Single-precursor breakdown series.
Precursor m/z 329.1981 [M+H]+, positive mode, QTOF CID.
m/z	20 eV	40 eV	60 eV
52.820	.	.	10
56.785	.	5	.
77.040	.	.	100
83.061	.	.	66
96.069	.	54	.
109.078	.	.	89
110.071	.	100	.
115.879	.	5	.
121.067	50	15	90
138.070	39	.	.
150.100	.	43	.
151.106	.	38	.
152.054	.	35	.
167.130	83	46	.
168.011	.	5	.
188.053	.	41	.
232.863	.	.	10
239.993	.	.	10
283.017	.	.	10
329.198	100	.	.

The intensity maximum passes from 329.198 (C18H25N4O2+) at low energy to 77.040 (C6H5+) at high energy.
1. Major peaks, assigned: 167.130 C8H15N4+; 110.071 C5H8N3+; 96.069 C5H8N2+; 83.061 C4H7N2+; 77.040 C6H5+
2. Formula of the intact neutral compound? C18H24N4O2
3. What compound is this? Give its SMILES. COc1ccc(CCC(=O)N2CCN(c3cnn(C)c3)CC2)cc1
4. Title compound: 3-(4-methoxyphenyl)-1-[4-(1-methyl-1H-pyrazol-4-yl)piperazin-1-yl]propan-1-one
